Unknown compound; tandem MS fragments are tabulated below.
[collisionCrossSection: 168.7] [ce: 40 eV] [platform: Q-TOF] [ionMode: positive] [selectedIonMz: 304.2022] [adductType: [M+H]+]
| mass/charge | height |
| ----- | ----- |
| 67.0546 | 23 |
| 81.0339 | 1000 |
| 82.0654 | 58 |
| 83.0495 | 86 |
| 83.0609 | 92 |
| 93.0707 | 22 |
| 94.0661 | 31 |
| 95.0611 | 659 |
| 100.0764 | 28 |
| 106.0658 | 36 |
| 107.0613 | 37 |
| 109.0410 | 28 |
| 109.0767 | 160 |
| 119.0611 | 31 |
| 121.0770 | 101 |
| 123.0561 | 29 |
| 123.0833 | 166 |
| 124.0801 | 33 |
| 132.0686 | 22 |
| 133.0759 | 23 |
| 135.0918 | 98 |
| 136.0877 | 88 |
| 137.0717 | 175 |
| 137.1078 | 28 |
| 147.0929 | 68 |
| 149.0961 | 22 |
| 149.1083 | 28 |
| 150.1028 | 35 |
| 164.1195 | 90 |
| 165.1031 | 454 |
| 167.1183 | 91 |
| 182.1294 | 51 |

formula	C17H25N3O2
smiles	CC(CCc1ccco1)NC1CCCOC1c1cnn(C)c1
